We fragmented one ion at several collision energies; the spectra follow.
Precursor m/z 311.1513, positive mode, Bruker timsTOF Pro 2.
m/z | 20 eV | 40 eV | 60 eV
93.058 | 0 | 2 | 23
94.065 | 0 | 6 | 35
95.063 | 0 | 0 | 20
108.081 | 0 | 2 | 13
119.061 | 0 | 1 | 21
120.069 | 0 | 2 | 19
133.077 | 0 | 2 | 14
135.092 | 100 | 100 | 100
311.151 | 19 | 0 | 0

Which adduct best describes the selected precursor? [M+H]+
Formula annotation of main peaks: 135.092 C8H11N2+; 133.077 C8H9N2+; 120.069 C7H8N2+; 119.061 C7H7N2+; 108.081 C7H10N+; 94.065 C6H8N+; 93.058 C6H7N+
Which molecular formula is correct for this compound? C17H18N4O2
Can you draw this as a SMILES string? O(CC(=O)NC1CCCc2c1cnn2C)c1ccccc1C#N
